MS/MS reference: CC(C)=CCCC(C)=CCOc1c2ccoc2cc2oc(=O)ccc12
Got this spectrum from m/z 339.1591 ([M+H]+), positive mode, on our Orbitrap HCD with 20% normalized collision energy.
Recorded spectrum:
81.0696 : 5 = C6H9+; 203.0340 : 100 = C11H7O4+
